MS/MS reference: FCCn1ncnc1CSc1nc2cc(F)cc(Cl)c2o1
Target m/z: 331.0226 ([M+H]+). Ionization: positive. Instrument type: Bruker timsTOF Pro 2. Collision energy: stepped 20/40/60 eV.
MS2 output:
> 30 %: 128.063, 160.034, 171.997, 298.043, 331.023 | 5–30 %: 70.041, 83.049, 114.013, 116.991, 144.986, 211.007, 214.995, 223.008, 252.022, 297.036 | ≤ 5 %: 265.030
